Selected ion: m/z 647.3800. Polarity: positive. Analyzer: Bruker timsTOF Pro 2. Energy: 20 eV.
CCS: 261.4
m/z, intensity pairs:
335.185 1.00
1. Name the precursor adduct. [2M+Na]+
2. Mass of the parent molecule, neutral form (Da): 312.1950
3. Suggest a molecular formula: C18H24N4O
4. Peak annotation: 335.185 C18H24N4NaO+
5. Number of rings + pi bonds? 9
